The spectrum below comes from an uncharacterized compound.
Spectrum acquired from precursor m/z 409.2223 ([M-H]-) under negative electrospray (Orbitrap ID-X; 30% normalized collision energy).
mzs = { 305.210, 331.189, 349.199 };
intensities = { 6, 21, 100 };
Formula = C22H34O7
Smiles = Oc1cc(O)c(C(=O)O)c(CC(CCCCCCCCCC(C)O)OC(C)=O)c1
Name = 2-[(2R,12S)-2-acetyloxy-12-hydroxytridecyl]-4,6-dihydroxybenzoic acid
Reported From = Ononis viscosa
